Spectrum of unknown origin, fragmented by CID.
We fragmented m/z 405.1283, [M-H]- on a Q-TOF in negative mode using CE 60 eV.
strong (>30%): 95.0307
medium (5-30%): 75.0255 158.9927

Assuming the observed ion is [M-H]-, M is 405.1283 + 1.0073 = 406.1356 Da.
formula_candidates=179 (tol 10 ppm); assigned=C20H23FN2O4S; error=-1.7 ppm; rdbe=10
Explaining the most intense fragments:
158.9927 C6H4FO2S-, loss of C14H18N2O2
95.0307 C6H4F-, loss of C14H18N2O4S
Suggested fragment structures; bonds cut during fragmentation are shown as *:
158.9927 *S(=O)(=O)c1ccccc1F
95.0307 *c1ccccc1F
Record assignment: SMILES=CC1CN(C(=O)C(Cc2ccccc2)NS(=O)(=O)c2ccccc2F)CCO1; formula=C20H23FN2O4S
